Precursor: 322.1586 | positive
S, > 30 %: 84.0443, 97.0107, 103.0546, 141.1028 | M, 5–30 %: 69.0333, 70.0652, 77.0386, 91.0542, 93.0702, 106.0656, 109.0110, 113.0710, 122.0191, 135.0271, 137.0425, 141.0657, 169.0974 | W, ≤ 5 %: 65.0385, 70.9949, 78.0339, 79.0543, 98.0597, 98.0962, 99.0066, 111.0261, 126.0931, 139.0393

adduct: [M+H]+
neutral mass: 321.1511
candidate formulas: C16H23N3O2S (+0.7 ppm), C17H24NO3P (+6.1 ppm), C8H19F4N7O2 (-7.2 ppm); 33 CHNOPSFCl formulas within 10 ppm
formula: C16H23N3O2S
groups: imide; tertiary amine; urea; pyrrolidine; thiophene
smiles: C1(=O)N(CCCN2CCCC2c2ccsc2)C(=O)NC1(C)C
instrument: Bruker timsTOF Pro 2
collision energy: 60 eV
ccs: 171.7
